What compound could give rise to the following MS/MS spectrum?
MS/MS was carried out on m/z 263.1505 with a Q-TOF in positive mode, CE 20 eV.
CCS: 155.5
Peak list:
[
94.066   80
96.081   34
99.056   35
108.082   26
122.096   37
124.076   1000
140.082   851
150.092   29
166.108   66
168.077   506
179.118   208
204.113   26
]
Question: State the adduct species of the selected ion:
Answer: [M+H]+
Question: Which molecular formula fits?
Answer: C13H18N4O2
Question: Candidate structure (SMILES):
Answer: Cc1nnc(CN2CCOCC2c2cccn2C)o1
